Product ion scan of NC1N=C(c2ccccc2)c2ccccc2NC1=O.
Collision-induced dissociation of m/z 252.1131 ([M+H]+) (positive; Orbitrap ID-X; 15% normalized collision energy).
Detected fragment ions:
strong (>30%): 235.0864 [C15H11N2O+]
medium (5-30%): 207.0915 [C14H11N2+] 234.1026 [C15H12N3+]
weak (<5%): 252.1130 [C15H14N3O+]
